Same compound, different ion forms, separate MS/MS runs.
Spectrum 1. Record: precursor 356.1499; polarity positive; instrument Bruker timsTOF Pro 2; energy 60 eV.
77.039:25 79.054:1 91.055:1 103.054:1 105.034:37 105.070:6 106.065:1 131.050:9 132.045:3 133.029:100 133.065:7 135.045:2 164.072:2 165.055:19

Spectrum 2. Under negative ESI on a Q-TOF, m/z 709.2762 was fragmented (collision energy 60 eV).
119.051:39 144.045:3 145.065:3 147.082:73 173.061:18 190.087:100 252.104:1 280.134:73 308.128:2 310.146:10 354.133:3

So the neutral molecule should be 355.1426 from 356.1499 as [M+H]+; 355.1417 from 709.2762 as [2M-H]-.
formula	C20H21NO5
fragments	from the [M+H]+ precursor, 165.055 C9H9O3+, 133.029 C8H5O2+, 131.050 C9H7O+, 105.034 C7H5O+, 77.039 C6H5+
smiles	COc1ccc(CNC(=O)CC2CCOc3ccccc32)cc1C(=O)O
